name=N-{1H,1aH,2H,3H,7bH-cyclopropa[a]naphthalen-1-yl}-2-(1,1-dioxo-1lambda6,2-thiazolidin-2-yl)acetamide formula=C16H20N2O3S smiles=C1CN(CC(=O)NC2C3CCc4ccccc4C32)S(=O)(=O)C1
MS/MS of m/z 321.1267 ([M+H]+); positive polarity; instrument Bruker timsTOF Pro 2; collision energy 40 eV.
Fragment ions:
```text
{128.064, 38}
{134.027, 43} [C4H8NO2S+]
{141.071, 10} [C11H9+]
{143.086, 100} [C11H11+]
```
